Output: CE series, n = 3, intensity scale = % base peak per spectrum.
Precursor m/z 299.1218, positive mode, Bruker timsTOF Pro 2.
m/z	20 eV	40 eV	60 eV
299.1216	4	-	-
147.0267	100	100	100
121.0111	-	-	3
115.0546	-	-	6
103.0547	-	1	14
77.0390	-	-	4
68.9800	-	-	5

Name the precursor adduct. [M+H]+
Annotate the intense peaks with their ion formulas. 147.0267 C9H7S+
Top-ranked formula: C17H18N2OS
Identify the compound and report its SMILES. OCCN(Cc1cccnc1)Cc1csc2ccccc12
